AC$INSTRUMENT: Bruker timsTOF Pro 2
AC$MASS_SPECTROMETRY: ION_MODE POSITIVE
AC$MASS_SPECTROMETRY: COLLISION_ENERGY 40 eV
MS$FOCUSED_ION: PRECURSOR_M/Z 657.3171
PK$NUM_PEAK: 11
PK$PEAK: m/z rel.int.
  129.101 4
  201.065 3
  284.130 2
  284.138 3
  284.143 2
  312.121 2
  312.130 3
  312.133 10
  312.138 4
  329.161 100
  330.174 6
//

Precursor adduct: [2M+H]+. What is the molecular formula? C17H20N4O3. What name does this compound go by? 1-[3-(3-methoxyphenyl)-1H-pyrazole-5-carbonyl]piperidine-4-carboxamide. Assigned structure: COc1cccc(-c2cc(C(=O)N3CCC(C(N)=O)CC3)[nH]n2)c1.
